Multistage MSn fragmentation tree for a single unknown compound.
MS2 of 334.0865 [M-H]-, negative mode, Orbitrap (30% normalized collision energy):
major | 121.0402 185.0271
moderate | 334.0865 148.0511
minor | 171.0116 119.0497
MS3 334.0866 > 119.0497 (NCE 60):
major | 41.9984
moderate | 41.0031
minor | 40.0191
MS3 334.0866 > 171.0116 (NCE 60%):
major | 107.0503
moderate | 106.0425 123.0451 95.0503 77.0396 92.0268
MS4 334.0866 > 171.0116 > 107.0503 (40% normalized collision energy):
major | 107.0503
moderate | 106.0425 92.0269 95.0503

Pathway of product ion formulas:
C15H16N3O4S- -(C7H9N3O3S)-> C8H7O-
C15H16N3O4S- -(C8H9N3O)-> C7H7O3S- -(O2S)-> C7H7O-
1. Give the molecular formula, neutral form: C15H17N3O4S
2. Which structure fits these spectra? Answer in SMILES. COc1ccc(C)cc1S(=O)(=O)N1CCc2nc[nH]c(=O)c2C1
